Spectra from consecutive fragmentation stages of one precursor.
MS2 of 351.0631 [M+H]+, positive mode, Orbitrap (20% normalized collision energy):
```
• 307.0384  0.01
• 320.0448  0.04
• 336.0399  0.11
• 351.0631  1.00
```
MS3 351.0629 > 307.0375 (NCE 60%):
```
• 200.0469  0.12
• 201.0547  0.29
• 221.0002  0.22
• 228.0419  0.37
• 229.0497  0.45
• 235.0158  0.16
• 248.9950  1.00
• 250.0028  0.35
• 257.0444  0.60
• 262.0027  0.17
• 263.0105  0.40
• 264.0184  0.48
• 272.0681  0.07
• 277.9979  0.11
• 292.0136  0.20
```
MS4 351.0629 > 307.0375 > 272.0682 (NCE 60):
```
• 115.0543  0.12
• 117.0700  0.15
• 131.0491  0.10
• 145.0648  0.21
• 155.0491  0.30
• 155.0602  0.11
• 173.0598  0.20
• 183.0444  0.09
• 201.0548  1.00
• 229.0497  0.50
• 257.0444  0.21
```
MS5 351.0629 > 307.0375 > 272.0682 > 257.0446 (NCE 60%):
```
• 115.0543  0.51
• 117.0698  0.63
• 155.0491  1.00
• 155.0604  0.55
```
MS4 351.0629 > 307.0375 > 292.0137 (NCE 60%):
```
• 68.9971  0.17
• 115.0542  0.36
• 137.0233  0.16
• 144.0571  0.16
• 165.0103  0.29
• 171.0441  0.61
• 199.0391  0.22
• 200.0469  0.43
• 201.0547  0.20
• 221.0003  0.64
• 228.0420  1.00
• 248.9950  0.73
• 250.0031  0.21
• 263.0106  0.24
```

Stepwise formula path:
C17H16ClO6+ -(C2H4O)-> C15H12ClO5+ -(Cl)-> C15H12O5+ -(CH3)-> C14H9O5+
C17H16ClO6+ -(C2H4O)-> C15H12ClO5+ -(CH3)-> C14H9ClO5+
1. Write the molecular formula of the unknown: C17H15ClO6
2. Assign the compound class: Organoheterocyclic compounds / Benzofurans
3. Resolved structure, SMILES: COC1=CC(=O)C=C(C)C12Oc1c(Cl)c(OC)cc(OC)c1C2=O
4. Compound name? Dehydrogriseofulvin
